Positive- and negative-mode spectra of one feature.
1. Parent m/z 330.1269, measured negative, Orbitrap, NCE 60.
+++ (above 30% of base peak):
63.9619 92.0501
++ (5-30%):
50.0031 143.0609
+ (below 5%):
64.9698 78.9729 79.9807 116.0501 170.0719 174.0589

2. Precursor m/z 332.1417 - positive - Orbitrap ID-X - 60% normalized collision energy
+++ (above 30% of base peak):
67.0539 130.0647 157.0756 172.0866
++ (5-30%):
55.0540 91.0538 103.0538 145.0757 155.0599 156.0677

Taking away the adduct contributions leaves 331.1342 from 330.1269 as [M-H]-; 331.1344 from 332.1417 as [M+H]+.
Anyone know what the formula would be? C17H21N3O2S. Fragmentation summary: from the [M-H]- precursor, 174.0589 C7H12NO2S-, 143.0609 C9H7N2-, 79.9807 H2NO2S-, 63.9619 O2S-, 50.0031 C3N-. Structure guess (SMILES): c1ccc(-n2ccnc2)c(CNS(=O)(=O)CC2CC3(CC3)C2)c1.
